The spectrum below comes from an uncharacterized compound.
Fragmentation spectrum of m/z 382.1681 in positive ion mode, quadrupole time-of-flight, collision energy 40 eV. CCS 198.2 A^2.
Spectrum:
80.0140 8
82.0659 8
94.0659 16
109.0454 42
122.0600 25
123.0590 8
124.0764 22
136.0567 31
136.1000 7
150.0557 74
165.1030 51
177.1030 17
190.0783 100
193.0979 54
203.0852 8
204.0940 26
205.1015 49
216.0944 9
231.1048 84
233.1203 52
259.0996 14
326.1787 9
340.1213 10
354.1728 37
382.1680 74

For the [M+H]+ case the neutral comes to 382.1681 - 1.0073 = 381.1608 Da.
Entry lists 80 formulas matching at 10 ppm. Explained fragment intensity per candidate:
C17H21F2N5O3 -1.1 ppm, 90%
C20H20FN5O2 +1.9 ppm, 99%
C19H25ClFN3O2 -2.9 ppm, 92%
Given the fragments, C20H20FN5O2 is the most plausible formula (+1.9 ppm; RDBE 13).
Proposed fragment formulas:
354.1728 C19H21FN5O+, loss of carbon monoxide (CO)
233.1203 C12H14FN4+, loss of C8H7NO2
231.1048 C12H12FN4+, loss of C8H9NO2
193.0979 C10H13N2O2+, loss of C10H8FN3
190.0783 C10H9FN3+, loss of C10H12N2O2
150.0557 C8H8NO2+, loss of C12H13FN4
109.0454 C7H6F+, loss of C13H15N5O2; fluorobenzyl
The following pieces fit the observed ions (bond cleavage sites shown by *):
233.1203 *N1CCn2c(Cc3cccc(F)c3)nnc2C1
231.1048 *N1CCn2c(Cc3cccc(F)c3)nnc2C1
150.0557 *C(=O)c1onc2c1CCCC2
109.0454 *Cc1cccc(F)c1
With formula C20H20FN5O2, the structure that explains the spectrum is O=C(c1onc2c1CCCC2)N1CCn2c(Cc3cccc(F)c3)nnc2C1.
